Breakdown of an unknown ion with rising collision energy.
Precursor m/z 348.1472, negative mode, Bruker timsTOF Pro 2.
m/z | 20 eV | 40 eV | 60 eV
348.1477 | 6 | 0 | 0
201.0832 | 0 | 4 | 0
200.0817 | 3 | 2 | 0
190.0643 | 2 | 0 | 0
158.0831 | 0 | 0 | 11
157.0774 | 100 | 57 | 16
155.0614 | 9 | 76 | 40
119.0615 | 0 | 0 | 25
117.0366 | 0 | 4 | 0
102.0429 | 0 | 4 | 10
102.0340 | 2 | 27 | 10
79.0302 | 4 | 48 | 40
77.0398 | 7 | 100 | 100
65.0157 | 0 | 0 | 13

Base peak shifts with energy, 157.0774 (C10H9N2-) first, then 77.0398 (C6H5-) at the top of the ramp.
Q: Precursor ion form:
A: [M-H]-
Q: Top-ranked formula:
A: C19H19N5O2
Q: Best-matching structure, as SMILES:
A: NC(=O)Nc1ccc(CNC(=O)C(c2ccccc2)n2cccn2)cc1
